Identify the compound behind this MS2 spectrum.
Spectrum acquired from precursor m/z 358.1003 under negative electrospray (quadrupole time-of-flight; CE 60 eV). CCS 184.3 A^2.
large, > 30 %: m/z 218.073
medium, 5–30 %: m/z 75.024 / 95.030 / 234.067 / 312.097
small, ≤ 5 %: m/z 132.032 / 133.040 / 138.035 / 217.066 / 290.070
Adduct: [M-H]-
Formula: C21H14FN3O2
Name: 3-fluoro-N-[2-(3-oxo-3,4-dihydroquinoxalin-2-yl)phenyl]benzamide
Smiles: O=C(Nc1ccccc1-c1nc2ccccc2[nH]c1=O)c1cccc(F)c1
